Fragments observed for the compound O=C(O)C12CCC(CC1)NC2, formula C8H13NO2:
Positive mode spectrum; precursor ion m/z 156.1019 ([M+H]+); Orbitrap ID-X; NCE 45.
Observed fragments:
strong (>30%): 81.0697 [C6H9+] 156.1017 [C8H14NO2+] 93.0697 [C7H9+] 110.0963 [C7H12N+]
medium (5-30%): 56.0494 [C3H6N+] 91.0540 [C7H7+] 109.0647 [C7H9O+] 95.0490 [C6H7O+] 67.0541 [C5H7+] 79.0541 [C6H7+]
weak (<5%): 95.0854 [C7H11+] 138.0913 [C8H12NO+]
